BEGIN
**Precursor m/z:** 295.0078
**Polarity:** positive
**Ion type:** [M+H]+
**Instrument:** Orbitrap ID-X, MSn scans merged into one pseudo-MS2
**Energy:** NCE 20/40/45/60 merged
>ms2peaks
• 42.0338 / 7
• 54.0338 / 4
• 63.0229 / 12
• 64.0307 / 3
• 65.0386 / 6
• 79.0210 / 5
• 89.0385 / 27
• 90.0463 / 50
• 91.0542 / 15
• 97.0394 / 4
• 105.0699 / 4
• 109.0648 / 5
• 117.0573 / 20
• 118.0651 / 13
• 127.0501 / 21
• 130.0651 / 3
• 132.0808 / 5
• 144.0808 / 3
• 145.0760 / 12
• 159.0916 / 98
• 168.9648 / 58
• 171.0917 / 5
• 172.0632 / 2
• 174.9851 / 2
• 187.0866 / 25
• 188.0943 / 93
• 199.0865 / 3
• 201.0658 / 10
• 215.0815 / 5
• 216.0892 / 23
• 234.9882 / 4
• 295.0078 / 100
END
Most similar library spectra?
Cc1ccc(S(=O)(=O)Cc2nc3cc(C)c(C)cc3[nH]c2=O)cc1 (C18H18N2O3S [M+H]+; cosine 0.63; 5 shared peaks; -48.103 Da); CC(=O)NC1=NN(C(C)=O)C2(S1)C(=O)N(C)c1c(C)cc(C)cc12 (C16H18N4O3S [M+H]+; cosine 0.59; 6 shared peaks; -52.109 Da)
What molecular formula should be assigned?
C12H11BrN2O2
What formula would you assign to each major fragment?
188.0943 C11H12N2O+, 168.9648 C7H6Br+, 159.0916 C10H11N2+
Structure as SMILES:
Cc1cc(Oc2nccn(C)c2=O)ccc1Br
